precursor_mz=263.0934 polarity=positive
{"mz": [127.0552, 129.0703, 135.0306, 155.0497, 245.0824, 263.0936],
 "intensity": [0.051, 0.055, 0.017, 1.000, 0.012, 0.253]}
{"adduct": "[M+H]+", "neutral_mass": "262.0855", "formula": "C15H10N4O", "fragments": "155.0497 C11H7O+; 129.0703 C10H9+; 127.0552 C10H7+", "smiles": "N#Cc1cnn(C(=O)c2ccc3ccccc3c2)c1N", "instrument": "Bruker timsTOF Pro 2", "collision_energy": "20 eV", "ccs": "161.5"}
